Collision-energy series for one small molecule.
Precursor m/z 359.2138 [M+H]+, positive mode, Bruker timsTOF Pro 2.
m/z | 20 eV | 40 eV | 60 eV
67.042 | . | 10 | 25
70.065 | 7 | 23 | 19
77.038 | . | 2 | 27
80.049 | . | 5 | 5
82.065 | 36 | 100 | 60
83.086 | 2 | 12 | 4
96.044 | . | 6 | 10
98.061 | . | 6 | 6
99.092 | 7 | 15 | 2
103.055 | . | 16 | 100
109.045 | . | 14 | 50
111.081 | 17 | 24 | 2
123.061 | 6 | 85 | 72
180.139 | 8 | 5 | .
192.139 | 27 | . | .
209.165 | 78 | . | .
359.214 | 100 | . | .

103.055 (C8H7+) becomes the base peak at high energy, while 359.214 (C21H28FN2O2+) holds that role at low energy.
- Which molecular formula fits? C21H27FN2O2
- Propose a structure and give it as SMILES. CCCC1CC1C(=O)N1CC2C(C1)C2NC(=O)CCc1ccccc1F
